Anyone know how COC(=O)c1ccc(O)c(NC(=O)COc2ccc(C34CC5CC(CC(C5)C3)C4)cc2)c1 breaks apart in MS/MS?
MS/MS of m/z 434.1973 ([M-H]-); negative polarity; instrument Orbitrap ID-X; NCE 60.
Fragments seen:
peak 107.037 / 4 <C6H5NO->, peak 151.027 / 4 <C7H5NO3->, peak 166.051 / 16 <C8H8NO3->, peak 176.035 / 6 <C9H6NO3->, peak 178.051 / 28 <C9H8NO3->, peak 206.045 / 14 <C10H8NO4->, peak 227.143 / 100 <C16H19O->
